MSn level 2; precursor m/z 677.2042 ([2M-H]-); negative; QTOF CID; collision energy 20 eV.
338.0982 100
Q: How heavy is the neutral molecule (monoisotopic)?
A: 339.1053
Q: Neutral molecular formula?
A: C15H18FN3O3S
Q: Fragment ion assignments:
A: 338.0982 C15H17FN3O3S-
